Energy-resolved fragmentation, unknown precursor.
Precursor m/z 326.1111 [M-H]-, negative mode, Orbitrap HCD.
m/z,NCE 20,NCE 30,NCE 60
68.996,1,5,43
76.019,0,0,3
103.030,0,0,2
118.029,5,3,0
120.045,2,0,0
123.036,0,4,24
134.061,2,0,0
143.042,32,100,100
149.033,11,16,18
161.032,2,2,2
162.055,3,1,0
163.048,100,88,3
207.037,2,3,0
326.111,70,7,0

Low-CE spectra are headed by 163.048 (C6H6F3N2-); high-CE spectra are headed by 143.042 (C6H5F2N2-).
1. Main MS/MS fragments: 163.048 C6H6F3N2-; 149.033 C5H4F3N2-; 143.042 C6H5F2N2-; 123.036 C6H4FN2-; 68.996 CF3-
2. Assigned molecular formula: C15H16F3N3O2
3. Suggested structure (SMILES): COc1ccc(CNC(=O)Cn2nc(C(F)(F)F)cc2C)cc1
